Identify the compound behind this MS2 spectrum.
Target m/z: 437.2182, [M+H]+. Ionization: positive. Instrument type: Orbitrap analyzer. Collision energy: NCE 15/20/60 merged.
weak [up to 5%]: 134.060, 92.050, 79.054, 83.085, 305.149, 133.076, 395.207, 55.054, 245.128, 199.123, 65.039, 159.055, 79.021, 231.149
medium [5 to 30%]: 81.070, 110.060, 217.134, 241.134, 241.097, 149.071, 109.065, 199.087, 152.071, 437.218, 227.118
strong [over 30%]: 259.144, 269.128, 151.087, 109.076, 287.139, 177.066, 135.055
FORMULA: C24H28N4O4
SMILES: CC(=O)Nc1cccc(NC(=O)C2CCC(C(=O)Nc3cccc(NC(C)=O)c3)CC2)c1
